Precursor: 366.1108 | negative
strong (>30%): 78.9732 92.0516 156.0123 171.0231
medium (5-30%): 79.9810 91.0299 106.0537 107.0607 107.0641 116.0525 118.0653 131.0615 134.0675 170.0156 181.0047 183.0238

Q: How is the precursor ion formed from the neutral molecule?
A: [M-H]-
Q: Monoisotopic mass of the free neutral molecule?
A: 367.1177
Q: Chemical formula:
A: C14H20F3N3O3S
Q: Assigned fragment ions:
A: 183.0238 C7H7N2O2S-, 171.0231 C6H7N2O2S-, 156.0123 C6H6NO2S-, 118.0653 C8H8N-, 116.0525 C5H7FNO-, 107.0607 C6H7N2-, 79.9810 H2NO2S-, 78.9732 HNO2S-
Q: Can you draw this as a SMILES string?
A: NS(=O)(=O)c1ccccc1N1CCN(CC(O)CC(F)(F)F)CC1
Q: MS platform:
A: Bruker timsTOF Pro 2
Q: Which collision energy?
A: 60 eV
Q: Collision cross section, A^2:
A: 179.7
